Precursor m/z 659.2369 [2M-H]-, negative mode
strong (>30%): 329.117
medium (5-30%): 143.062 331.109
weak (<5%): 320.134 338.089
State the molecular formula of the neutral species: C18H14N6O
Identify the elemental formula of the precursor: C36H27N12O2-
Structure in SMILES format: O=C(Nc1cccc(-c2nnc[nH]2)c1)c1ccn(-c2ccccc2)n1
Which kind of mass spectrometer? Bruker timsTOF Pro 2
CE: stepped 20/40/60 eV
Collision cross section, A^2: 258.5
